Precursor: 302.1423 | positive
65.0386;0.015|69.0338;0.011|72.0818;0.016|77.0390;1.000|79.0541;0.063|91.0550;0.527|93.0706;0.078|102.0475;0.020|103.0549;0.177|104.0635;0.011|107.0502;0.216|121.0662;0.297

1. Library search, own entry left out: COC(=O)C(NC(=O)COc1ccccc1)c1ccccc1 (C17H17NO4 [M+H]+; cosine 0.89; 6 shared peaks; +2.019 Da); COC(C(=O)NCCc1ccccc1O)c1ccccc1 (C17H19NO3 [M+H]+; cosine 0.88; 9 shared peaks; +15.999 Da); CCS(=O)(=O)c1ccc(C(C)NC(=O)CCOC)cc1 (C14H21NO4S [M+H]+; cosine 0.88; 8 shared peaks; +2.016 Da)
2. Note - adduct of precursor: [M+H]+
3. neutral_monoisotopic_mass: 301.1348
4. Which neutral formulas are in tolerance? C14H23NO4S (+0.8 ppm), C14H21ClFN3O (-2.3 ppm), C12H20FN5OS (-7.4 ppm); 30 CHNOPSFCl formulas within 10 ppm
5. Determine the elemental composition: C14H23NO4S
6. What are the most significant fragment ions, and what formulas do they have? 121.0662 C8H9O+; 103.0549 C8H7+; 93.0706 C7H9+; 91.0550 C7H7+; 77.0390 C6H5+
7. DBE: 4
8. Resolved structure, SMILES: CCOc1cc(S(=O)(=O)NC(CC)CO)c(C)cc1C
9. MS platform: Bruker timsTOF Pro 2
10. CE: 60 eV
11. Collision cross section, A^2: 169.6
